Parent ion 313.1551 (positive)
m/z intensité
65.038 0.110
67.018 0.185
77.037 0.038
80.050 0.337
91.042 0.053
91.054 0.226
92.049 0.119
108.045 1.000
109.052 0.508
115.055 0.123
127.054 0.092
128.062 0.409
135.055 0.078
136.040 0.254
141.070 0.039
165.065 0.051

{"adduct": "[M+H]+", "candidate_formulas": "C18H20N2O3 (+1.4 ppm), C15H27ClF2S (-3.8 ppm), C18H23ClF2 (+7.0 ppm), C11H25N2O6P (+9.0 ppm); 37 CHNOPSFCl formulas within 10 ppm", "formula": "C18H20N2O3", "fragments": "136.040 C7H6NO2+; 128.062 C10H8+; 115.055 C9H7+; 109.052 C6H7NO+; 108.045 C6H6NO+; 91.054 C7H7+; 80.050 C5H6N+; 67.018 C4H3O+", "smiles": "c1ccccc1C1OCCC1CNC(=O)c1cc(C)nc(O)c1", "name": "2-hydroxy-6-methyl-N-{[(2R,3S)-2-phenyloxolan-3-yl]methyl}pyridine-4-carboxamide", "instrument": "Bruker timsTOF Pro 2", "collision_energy": "60 eV", "ccs": "172.6"}
